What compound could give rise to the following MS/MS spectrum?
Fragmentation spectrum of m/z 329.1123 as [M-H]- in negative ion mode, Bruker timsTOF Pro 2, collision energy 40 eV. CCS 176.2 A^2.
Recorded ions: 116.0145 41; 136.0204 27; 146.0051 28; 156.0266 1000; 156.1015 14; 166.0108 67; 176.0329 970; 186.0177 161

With [M-H]- as the ion type, we get M = 329.1123 + 1.0073 = 330.1196.
Elemental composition C15H17F3N2O3 (+1.4 ppm, RDBE 7), picked from 65 formulas within 10 ppm.
So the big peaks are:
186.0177 C8H3F3NO-, loss of C7H13NO2
176.0329 C7H5F3NO-, loss of C8H11NO2
166.0108 C8H2F2NO-, loss of C7H14FNO2
156.0266 C7H4F2NO-, loss of C8H12FNO2
116.0145 C7H2NO-, loss of C8H14F3NO2
Rough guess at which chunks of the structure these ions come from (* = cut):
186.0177 *C(=O)Nc1cc(C(F)(F)F)ccc1*
176.0329 *Nc1cc(C(F)(F)F)ccc1O
The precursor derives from 2-(cyclobutylformamido)-N-[2-hydroxy-5-(trifluoromethyl)phenyl]propanamide (C15H17F3N2O3), SMILES CC(NC(=O)C1CCC1)C(=O)Nc1cc(C(F)(F)F)ccc1O.
